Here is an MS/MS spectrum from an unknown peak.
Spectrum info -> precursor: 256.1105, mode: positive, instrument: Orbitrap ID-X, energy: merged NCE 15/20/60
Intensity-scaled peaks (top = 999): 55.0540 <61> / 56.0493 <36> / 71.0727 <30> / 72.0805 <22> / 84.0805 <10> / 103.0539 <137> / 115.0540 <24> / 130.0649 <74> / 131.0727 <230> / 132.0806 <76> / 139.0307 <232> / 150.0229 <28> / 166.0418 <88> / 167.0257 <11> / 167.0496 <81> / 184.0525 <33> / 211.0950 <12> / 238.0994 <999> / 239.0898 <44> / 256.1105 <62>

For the [M+H]+ case the neutral comes to 256.1105 - 1.0073 = 255.1032 Da.
With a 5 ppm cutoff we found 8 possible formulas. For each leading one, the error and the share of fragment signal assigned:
C8H15F2N3O4 +0.6 ppm, 64%
C9H19FNO4P -1.4 ppm, 52%
C13H18ClNO2 +2.4 ppm, 93%
C12H18NO3P +3.1 ppm, 44%
Evidence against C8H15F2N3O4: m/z 131.0727 is matched only by C9H9N+ from C13H18ClNO2.
Most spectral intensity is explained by C13H18ClNO2; it sits at +2.4 ppm with RDBE 5.
The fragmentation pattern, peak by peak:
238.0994 C13H17ClNO+, loss of water (H2O)
166.0418 C9H9ClN+, loss of C4H10O2
139.0307 C8H8Cl+, loss of C5H11NO2
131.0727 C9H9N+, loss of C4H10ClO2
103.0539 C8H7+, loss of C5H12ClNO2
Answer: Radafaxine; C13H18ClNO2; CC1NC(C)(C)COC1(O)c1cccc(Cl)c1
Some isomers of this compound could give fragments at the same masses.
